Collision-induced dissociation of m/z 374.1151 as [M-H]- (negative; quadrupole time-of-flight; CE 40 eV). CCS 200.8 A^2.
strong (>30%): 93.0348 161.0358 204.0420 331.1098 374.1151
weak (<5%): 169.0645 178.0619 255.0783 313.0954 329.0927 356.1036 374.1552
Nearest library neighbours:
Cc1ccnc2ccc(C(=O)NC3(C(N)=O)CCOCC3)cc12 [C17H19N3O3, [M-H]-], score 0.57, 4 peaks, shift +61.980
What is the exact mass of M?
375.1219
Candidate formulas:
C10H22FN5O7S (-0.1 ppm), C21H17N3O4 (+1.3 ppm), C14H27Cl2NO6 (+2.2 ppm); 110 CHNOPSFCl formulas within 10 ppm
Provide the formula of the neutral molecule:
C21H17N3O4
Fragment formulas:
331.1098 C20H15N2O3-; 204.0420 C9H6N3O3-; 93.0348 C6H5O-
Identify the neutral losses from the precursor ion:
CHNO (isocyanic acid) to 331.1098
Proposed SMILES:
NC(=O)c1cc(NC(=O)c2cccc(Oc3ccccc3)c2)cc(C(N)=O)c1
